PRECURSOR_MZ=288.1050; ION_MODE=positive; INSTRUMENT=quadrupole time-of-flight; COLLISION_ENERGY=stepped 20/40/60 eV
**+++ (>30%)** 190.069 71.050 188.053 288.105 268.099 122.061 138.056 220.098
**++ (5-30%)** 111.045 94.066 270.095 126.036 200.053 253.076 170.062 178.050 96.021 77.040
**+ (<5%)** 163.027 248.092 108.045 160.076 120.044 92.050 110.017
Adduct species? [M+H]+
Formula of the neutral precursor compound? C13H15F2NO4
Please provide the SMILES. c1cc(OC)c(OC(F)F)cc1NC(=O)C1CCCO1
Any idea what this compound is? N-[3-(difluoromethoxy)-4-methoxyphenyl]oxolane-2-carboxamide
